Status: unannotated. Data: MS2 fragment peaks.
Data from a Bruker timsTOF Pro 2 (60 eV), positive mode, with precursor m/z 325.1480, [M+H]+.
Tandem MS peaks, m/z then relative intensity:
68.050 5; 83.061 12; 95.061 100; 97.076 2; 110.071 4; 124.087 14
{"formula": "C15H18F2N4O2", "smiles": "CN(Cc1cnn(C)c1)C(=O)NCCOc1ccc(F)c(F)c1"}
